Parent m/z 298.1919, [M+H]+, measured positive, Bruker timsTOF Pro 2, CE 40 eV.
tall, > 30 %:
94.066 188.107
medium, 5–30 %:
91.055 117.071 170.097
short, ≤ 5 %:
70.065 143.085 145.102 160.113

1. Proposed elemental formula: C18H23N3O
2. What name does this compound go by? 2-benzyl-N-[(1-methyl-1H-pyrrol-3-yl)methyl]pyrrolidine-1-carboxamide
3. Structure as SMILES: C(c1ccccc1)C1CCCN1C(=O)NCc1ccn(C)c1
